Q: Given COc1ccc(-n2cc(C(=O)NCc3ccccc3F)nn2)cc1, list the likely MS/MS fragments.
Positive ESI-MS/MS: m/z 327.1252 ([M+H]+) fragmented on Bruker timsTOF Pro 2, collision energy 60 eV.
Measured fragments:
tall [> 30 %]: 109.0451. medium [5–30 %]: 133.0526; 131.0369; 117.0576; 105.0576; 104.0496; 83.0294. short [≤ 5 %]: 89.0387.
Collision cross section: 181.9
